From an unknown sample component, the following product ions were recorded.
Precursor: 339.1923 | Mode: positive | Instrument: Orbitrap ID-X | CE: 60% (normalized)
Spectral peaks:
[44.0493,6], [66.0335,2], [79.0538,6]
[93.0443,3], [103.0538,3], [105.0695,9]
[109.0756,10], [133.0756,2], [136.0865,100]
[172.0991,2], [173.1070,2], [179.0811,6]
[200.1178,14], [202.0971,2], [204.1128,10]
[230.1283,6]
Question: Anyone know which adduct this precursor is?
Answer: [M+H]+
Question: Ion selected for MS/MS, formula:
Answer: C18H23N6O+
Question: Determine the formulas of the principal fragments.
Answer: 204.1128 C11H14N3O+, 200.1178 C12H14N3+, 136.0865 C7H10N3+
Question: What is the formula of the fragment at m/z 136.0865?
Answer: C7H10N3+
Question: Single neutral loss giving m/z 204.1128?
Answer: C7H9N3
Question: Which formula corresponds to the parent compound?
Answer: C18H22N6O
Question: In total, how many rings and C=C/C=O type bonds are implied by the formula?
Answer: 11
Question: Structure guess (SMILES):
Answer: Cc1cncnc1N1CCN(C(=O)c2cc3c(nn2)CCCC3)CC1
